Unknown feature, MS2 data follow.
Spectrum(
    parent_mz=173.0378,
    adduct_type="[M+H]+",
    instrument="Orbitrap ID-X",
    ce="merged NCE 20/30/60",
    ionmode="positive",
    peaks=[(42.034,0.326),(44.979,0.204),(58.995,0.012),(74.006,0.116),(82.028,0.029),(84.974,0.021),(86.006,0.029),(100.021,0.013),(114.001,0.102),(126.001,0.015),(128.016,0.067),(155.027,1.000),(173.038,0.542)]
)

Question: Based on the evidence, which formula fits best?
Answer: C6H8N2O2S
Question: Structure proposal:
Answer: CNc1snc(C)c1C(=O)O
